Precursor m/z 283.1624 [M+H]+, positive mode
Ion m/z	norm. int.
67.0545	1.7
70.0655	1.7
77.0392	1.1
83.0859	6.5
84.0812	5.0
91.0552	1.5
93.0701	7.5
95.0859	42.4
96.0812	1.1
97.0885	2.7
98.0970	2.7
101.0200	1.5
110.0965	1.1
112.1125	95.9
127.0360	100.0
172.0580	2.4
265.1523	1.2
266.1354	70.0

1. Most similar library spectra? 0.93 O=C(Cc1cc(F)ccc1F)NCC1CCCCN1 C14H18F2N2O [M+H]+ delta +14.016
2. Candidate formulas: C12H21F3N2O2 (-1.4 ppm), C15H20F2N2O (+2.7 ppm), C8H23N6O3P (-6.4 ppm); 17 CHNOPSFCl formulas within 10 ppm
3. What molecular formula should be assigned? C15H20F2N2O
4. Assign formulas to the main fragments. 266.1354 C15H18F2NO+, 127.0360 C7H5F2+, 112.1125 C7H14N+, 95.0859 C7H11+, 93.0701 C7H9+
5. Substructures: amide; primary amine; benzene ring; piperidine; aryl fluoride
6. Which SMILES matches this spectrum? CC1CCCN(C(=O)Cc2ccc(F)c(F)c2)C1CN
7. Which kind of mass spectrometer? Bruker timsTOF Pro 2
8. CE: 40 eV
9. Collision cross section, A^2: 167.8
